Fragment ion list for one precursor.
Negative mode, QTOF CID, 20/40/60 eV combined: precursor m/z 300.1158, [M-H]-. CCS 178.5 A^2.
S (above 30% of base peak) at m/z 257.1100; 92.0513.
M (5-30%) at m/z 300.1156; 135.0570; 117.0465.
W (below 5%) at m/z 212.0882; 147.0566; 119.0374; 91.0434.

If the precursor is [M-H]-, then M = 300.1158 + 1.0073 = 301.1231 Da.
Neutral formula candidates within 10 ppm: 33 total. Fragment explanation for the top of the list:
C16H16FN3O2 +1.4 ppm, 100%
C13H17F2N3O3 -2.4 ppm, 100%
C16H19N3OS -6.0 ppm, 100%
Tie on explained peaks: C16H16FN3O2 vs C13H17F2N3O3. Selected C16H16FN3O2 at +1.4 ppm, RDBE 10.
Peak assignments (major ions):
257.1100 C15H14FN2O-, loss of isocyanic acid (CHNO)
147.0566 C8H7N2O-, loss of C8H8FNO
Cleavage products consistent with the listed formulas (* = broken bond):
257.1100 *Nc1ccc(C(=O)NCCc2ccc(F)cc2)cc1
147.0566 *CNC(=O)c1ccc(N*)cc1
Spectrum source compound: NC(=O)Nc1ccc(C(=O)NCCc2ccc(F)cc2)cc1, C16H16FN3O2.
